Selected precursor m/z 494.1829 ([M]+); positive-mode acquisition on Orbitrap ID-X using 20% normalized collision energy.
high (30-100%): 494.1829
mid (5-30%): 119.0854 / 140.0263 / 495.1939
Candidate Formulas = C25H27ClN6O3 (+0.3 ppm), C28H28F2N2O2S (-1.0 ppm), C22H36ClFN2O3S2 (-1.1 ppm), C11H29ClF5N10O2P (+2.7 ppm), C19H28F6N2O6 (-3.5 ppm); 178 CHNOPSFCl formulas within 5 ppm
Formula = C25H27ClN6O3
Class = Diazinanes / Piperazines
Smiles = C=CC(=O)Nc1cccc(Oc2nc(Nc3ccc(N4CCN(C)CC4)cc3OC)ncc2Cl)c1
